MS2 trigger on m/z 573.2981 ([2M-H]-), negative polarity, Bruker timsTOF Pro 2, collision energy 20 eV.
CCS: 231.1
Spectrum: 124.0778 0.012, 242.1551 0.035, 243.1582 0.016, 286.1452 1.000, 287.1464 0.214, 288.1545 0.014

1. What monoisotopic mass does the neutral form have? 287.1521
2. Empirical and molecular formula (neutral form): C17H21NO3
3. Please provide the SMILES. Cc1ccccc1C1CC(C)N(C(=O)C2(C(=O)O)CC2)C1
4. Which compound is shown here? 1-[2-methyl-4-(2-methylphenyl)pyrrolidine-1-carbonyl]cyclopropane-1-carboxylic acid
